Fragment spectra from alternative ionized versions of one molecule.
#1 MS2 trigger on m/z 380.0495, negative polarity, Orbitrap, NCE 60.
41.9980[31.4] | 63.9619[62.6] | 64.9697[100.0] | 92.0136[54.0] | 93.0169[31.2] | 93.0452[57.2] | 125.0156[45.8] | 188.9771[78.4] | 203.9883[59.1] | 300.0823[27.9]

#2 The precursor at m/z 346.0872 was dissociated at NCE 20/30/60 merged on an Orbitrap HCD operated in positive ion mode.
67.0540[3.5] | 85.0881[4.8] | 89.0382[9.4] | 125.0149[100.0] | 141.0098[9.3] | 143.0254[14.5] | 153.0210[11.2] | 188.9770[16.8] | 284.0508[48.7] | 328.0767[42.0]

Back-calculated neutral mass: 345.0801 from 380.0495 as [M+Cl]-; 345.0799 from 346.0872 as [M+H]+.
Provide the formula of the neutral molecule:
C15H20ClNO4S
Key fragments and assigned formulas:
from the [M+H]+ precursor, 328.0767 C15H19ClNO3S+; 284.0508 C13H15ClNO2S+; 188.9770 C7H6ClO2S+; 125.0149 C7H6Cl+; 89.0382 C7H5+
Putative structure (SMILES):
Cc1ccc(Cl)cc1S(=O)(=O)N1CCCC(CCC(=O)O)C1
